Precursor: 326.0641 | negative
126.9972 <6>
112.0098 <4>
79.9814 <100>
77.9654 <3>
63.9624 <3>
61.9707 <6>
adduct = [M-H]-
neutral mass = 327.0711
formula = C13H17N3O3S2
groups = sulfonamide, benzene ring, thiazole
smiles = CCOc1ccccc1CNc1nc(C)c(S(N)(=O)=O)s1
instrument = Bruker timsTOF Pro 2
collision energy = 40 eV
ccs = 177.2
